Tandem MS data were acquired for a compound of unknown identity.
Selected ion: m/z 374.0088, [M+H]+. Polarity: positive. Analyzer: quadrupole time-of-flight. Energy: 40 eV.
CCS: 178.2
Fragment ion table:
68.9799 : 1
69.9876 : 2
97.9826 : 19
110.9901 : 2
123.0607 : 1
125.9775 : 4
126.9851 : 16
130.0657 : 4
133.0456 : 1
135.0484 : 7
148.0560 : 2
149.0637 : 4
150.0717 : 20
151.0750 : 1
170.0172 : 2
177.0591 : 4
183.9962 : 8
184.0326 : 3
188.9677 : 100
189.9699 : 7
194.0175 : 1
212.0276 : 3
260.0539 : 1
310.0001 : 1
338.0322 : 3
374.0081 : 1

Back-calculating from [M+H]+, 374.0088 - 1.0073 yields a neutral mass of 373.0015 Da.
157 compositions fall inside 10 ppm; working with C15H13ClFNO3S2 (+1.6 ppm; RDBE 9).
So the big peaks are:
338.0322 C15H13FNO3S2+, loss of hydrogen chloride (ClH)
188.9677 C6H5O3S2+, loss of C9H9ClFN
184.0326 C9H8ClFN+, loss of C6H6O3S2
183.9962 C8H4ClFNO+, loss of C7H10O2S2
150.0717 C9H9FN+, loss of C6H5ClO3S2
Substructures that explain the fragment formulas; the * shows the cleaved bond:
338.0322 *c1cc(F)cc2c1N(C(=O)c1ccc(S(C)(=O)=O)s1)CCC2
188.9677 *C(=O)c1ccc(S(C)(=O)=O)s1
184.0326 *N1CCCc2cc(F)cc(Cl)c21
150.0717 *c1cc(F)cc2c1N(*)CCC2
Answer: C15H13ClFNO3S2, CS(=O)(=O)c1ccc(C(=O)N2CCCc3cc(F)cc(Cl)c32)s1
